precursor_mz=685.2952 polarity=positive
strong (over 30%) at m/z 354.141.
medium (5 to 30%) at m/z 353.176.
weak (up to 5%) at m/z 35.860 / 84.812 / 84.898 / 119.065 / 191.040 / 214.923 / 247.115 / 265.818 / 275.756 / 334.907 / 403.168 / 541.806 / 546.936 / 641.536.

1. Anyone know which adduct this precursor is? [2M+Na]+
2. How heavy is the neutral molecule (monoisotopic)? 331.1532
3. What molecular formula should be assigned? C17H21N3O4
4. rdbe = 9
5. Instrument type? Bruker timsTOF Pro 2
6. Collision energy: 60 eV
7. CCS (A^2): 254.1
